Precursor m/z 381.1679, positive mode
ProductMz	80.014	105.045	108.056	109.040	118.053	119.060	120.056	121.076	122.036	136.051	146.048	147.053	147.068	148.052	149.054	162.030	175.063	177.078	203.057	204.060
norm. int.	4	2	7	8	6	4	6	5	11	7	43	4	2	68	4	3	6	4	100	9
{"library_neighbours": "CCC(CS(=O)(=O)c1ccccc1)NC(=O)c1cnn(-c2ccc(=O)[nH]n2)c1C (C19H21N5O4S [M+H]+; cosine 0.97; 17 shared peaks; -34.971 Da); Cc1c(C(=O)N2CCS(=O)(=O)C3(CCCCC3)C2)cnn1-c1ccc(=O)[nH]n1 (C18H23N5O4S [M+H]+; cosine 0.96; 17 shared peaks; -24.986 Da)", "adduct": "[M+H]+", "neutral_mass": "380.1597", "candidate_formulas": "C12H25F4N4O3P (+1.5 ppm), C19H20N6O3 (+2.5 ppm), C15H28ClF3O5 (+7.6 ppm), C12H25FN8OS2 (+7.7 ppm), C11H27ClF2N6O2S (+8.8 ppm); 100 CHNOPSFCl formulas within 10 ppm", "formula": "C19H20N6O3", "smiles": "CCC(=O)Nc1ccc(NC(=O)c2cnn(-c3ccc(=O)[nH]n3)c2C)cc1C", "instrument": "Bruker timsTOF Pro 2", "collision_energy": "60 eV", "ccs": "205.5"}
